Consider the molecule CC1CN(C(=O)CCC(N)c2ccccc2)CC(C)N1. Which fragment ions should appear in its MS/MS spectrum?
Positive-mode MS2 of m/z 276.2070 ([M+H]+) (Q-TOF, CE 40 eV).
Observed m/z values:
202.1230 7; 117.0704 100; 115.1234 56; 115.0546 22; 113.1065 3; 98.0970 19; 91.0545 7
